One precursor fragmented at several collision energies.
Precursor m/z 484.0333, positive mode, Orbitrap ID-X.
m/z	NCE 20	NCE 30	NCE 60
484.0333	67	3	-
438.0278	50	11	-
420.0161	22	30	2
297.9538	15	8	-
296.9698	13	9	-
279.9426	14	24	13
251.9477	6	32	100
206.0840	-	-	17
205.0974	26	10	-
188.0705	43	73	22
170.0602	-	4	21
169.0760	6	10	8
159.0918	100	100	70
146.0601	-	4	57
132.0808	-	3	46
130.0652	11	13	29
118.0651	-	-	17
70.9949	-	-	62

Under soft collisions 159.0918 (C10H11N2+) leads; under hard collisions 251.9477 (C10H7BrNS+) leads.
Q: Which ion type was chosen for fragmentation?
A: [M+H]+
Q: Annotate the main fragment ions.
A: 438.0278 C21H17BrN3OS+, 420.0161 C21H15BrN3S+, 296.9698 C11H10BrN2OS+, 279.9426 C11H7BrNOS+, 251.9477 C10H7BrNS+, 205.0974 C11H13N2O2+, 188.0705 C11H10NO2+, 170.0602 C11H8NO+
Q: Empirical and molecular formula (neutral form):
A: C22H18BrN3O3S
Q: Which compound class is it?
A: Organic acids and derivatives > Carboxylic acids and derivatives
Q: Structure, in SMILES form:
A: O=C(Cc1csc(-c2cccc(Br)c2)n1)NC(Cc1c[nH]c2ccccc12)C(=O)O
